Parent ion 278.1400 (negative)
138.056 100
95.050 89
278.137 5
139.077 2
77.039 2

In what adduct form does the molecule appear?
[M-H]-
Monoisotopic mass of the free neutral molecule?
279.1471
Which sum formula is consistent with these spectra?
C15H21NO4
Which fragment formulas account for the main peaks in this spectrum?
138.056 C7H8NO2-, 95.050 C6H7O-
Resolved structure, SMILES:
CCc1ccc(C(=O)NC2(CC(=O)O)CCCCC2)o1
MS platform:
Bruker timsTOF Pro 2
Collision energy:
40 eV
CCS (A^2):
173.3
